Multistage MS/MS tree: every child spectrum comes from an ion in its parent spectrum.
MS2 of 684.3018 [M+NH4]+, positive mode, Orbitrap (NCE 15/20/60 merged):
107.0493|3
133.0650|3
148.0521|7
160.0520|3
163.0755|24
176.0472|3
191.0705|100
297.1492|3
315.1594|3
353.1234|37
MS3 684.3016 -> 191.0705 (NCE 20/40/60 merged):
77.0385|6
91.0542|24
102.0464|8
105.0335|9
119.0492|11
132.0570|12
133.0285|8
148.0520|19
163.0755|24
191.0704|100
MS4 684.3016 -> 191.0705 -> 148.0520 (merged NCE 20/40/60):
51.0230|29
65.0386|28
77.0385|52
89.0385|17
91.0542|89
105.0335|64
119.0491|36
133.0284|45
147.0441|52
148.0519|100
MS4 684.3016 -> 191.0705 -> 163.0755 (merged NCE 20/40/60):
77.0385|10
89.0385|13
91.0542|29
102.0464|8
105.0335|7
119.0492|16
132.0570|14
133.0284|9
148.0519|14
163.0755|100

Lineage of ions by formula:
C36H46NO12+ -(C25H35NO9)-> C11H11O3+ -(C2H3O)-> C9H8O2+
C36H46NO12+ -(C25H35NO9)-> C11H11O3+ -(CO)-> C10H11O2+
Q: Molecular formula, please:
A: C36H42O12
Q: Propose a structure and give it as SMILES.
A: COc1ccc(C=CC(=O)OCC2OC(OC(CCc3ccc(O)cc3)CC(=O)CCc3ccc(O)cc3)C(O)C(O)C2O)cc1OC
